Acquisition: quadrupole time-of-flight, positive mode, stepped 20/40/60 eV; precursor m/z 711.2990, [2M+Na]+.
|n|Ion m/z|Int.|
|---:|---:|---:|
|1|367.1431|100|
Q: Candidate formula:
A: C19H21FN2O3
Q: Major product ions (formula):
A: 367.1431 C19H21FN2NaO3+
